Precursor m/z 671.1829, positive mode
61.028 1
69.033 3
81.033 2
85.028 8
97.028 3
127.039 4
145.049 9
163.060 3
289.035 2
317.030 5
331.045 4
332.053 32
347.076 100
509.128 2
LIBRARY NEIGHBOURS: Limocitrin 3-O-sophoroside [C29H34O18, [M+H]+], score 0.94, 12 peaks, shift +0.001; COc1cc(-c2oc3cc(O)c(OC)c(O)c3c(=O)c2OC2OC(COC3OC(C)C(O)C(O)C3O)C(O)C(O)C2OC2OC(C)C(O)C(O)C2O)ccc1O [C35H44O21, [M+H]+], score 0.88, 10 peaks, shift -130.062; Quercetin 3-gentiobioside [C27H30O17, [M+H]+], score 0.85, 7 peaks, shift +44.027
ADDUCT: [M+H]+
FORMULA: C29H34O18
FRAGMENTS: 347.076 C17H15O8+, 332.053 C16H12O8+, 317.030 C15H9O8+, 145.049 C6H9O4+, 85.028 C4H5O2+
SMILES: c12c(O)c(OC)c(O)cc1oc(-c1ccc(O)c(OC)c1)c(OC1OC(COC3OC(CO)C(O)C(O)C3O)C(O)C(O)C1O)c2=O
NAME: Spinacetin 3-gentiobioside
INSTRUMENT: Orbitrap ID-X
COLLISION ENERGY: NCE 15/20/60 merged
